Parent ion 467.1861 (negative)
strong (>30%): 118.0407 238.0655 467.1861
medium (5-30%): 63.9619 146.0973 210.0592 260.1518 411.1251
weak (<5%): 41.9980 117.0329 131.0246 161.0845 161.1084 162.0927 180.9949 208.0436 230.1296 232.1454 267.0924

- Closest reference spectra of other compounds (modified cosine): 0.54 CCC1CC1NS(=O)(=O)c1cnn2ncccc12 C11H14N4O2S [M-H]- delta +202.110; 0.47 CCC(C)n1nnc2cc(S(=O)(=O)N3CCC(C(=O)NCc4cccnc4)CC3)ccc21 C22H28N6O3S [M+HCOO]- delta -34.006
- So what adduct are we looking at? [M-H]-
- Which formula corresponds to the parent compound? C23H28N6O3S
- Identify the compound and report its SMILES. CCC(C)n1nnc2cc(S(=O)(=O)N(C)CC(=O)NCCc3c[nH]c4ccccc34)ccc21
- Which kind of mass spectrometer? Orbitrap ID-X
- Which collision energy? stepped or merged NCE 20/45/60
